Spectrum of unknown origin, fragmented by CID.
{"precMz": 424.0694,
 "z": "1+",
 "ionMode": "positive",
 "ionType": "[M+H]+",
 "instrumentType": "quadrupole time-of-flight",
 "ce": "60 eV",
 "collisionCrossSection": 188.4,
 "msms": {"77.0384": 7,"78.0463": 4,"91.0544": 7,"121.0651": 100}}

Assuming [M+H]+, what neutral mass results? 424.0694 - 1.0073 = 423.0621 Da.
Elemental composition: C18H22BrN3O2S, +1.2 ppm, RDBE 9.
Assign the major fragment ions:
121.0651 C8H9O+, loss of C10H14BrN3OS; methoxybenzyl
91.0544 C7H7+, loss of C11H16BrN3O2S; benzyl/tropylium
78.0463 C6H6+, loss of C12H17BrN3O2S
77.0384 C6H5+, loss of C12H18BrN3O2S; phenyl
The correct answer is 1-(5-bromo-2-methyl-1,3-thiazole-4-carbonyl)-4-[(4-methoxyphenyl)methyl]-1,4-diazepane, C18H22BrN3O2S, SMILES COc1ccc(CN2CCCN(C(=O)c3nc(C)sc3Br)CC2)cc1.
